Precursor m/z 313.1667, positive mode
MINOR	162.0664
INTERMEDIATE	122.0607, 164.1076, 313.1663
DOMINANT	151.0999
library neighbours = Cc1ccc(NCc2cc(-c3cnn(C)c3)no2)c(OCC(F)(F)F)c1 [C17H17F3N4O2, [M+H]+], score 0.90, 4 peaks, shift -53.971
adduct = [M+H]+
neutral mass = 312.1586
candidate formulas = C17H20N4O2 (+2.6 ppm), C13H25FO7 (+3.2 ppm), C12H21ClN8 (+5.3 ppm), C10H25FN6S2 (+9.0 ppm); 31 CHNOPSFCl formulas within 10 ppm
formula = C17H20N4O2
fragments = 164.1076 C10H14NO+, 122.0607 C7H8NO+
groups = aniline nitrogen, benzene ring, pyrazole
smiles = c1(-c2cnn(C)c2)cc(CN(C)c2ccccc2OCC)on1
name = 2-ethoxy-N-methyl-N-{[3-(1-methyl-1H-pyrazol-4-yl)-1,2-oxazol-5-yl]methyl}aniline
instrument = Bruker timsTOF Pro 2
collision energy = 20 eV
ccs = 177.2
